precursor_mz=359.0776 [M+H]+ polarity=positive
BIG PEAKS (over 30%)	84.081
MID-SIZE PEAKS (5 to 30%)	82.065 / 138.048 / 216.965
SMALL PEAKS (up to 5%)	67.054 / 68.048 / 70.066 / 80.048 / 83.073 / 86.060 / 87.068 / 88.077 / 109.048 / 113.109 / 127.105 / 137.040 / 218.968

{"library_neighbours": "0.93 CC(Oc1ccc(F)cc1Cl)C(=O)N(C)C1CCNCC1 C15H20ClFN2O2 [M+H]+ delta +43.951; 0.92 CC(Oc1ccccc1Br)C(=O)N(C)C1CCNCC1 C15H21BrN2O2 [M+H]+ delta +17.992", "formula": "C15H20BrFN2O2", "fragments": "138.048 C8H7FO+; 113.109 C6H13N2+; 87.068 C4H9NO+; 84.081 C5H10N+; 83.073 C5H9N+; 82.065 C5H8N+", "diagnostic_ions": "84.081 = tetrahydropyridinium (piperidine type)", "smiles": "CC(Oc1ccc(F)cc1Br)C(=O)N(C)C1CCNCC1", "instrument": "Bruker timsTOF Pro 2", "collision_energy": "40 eV", "ccs": "174.1"}
